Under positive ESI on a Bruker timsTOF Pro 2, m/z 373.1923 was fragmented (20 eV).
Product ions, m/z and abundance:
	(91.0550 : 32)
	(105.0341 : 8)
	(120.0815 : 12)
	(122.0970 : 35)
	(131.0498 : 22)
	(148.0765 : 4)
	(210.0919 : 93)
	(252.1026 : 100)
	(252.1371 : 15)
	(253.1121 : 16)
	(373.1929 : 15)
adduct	[M+H]+
formula	C24H24N2O2
smiles	CN(Cc1ccccc1)C(=O)CC(NC(=O)c1ccccc1)c1ccccc1
